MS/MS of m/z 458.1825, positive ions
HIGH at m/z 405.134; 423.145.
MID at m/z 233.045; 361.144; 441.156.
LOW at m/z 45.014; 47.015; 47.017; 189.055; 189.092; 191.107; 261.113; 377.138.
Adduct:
[M+NH4]+
What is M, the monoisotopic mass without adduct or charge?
440.1471
Formulas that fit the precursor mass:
C24H24O8 (+3.5 ppm), C19H29N4O2PS2 (+3.9 ppm), C19H31Cl2FN2O2S (+4.4 ppm), C15H18F6N8O (-4.8 ppm); 128 CHNOPSFCl formulas within 5 ppm
What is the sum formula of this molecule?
C24H24O8
Ontology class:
Phenylpropanoids and polyketides > Depsides and depsidones
Predicted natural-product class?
Polyketides / Aromatic polyketides
Compound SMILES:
CC=C(C)c1cc(OC)c(C)c2c1Oc1c(CO)c(O)cc(C(C)=CC(=O)O)c1C(=O)O2
Compound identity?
Auranticin A
Occurs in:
Pycnidiophora aurantiaca
Instrument:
Orbitrap ID-X
CE:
NCE 15
